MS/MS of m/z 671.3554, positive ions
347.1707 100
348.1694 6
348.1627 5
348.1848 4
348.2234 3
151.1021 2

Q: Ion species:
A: [2M+Na]+
Q: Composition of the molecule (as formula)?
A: C20H24N2O2
Q: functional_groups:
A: amide, benzene ring, pyridine, piperidine
Q: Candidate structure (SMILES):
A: c1cc(C)ccc1CCC1CCN(C(=O)c2ccc(O)nc2)CC1
Q: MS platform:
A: Bruker timsTOF Pro 2
Q: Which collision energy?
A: 20/40 eV combined
Q: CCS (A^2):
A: 286.7
